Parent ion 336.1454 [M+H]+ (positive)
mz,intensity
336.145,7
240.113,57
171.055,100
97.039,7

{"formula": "C18H17N5O2", "fragments": "240.113 C14H14N3O+; 171.055 C10H7N2O+; 97.039 C4H5N2O+", "smiles": "C1CN(C(=O)c2cccc(-n3cccn3)c2)CC1Oc1ncccn1", "instrument": "Orbitrap ID-X", "collision_energy": "20% (normalized)"}
